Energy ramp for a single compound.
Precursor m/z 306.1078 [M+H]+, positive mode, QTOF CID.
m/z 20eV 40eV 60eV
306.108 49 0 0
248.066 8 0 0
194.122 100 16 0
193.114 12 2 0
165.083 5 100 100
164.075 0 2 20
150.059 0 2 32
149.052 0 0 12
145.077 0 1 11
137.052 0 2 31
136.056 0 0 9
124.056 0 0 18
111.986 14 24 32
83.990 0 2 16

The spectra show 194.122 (C11H15FN2+) as the strongest signal at low energy, with 165.083 (C9H10FN2+) taking its place at high energy.
formula	C15H16FN3OS
smiles	CCCN1CCN(C(=O)c2cscn2)c2cc(F)ccc21
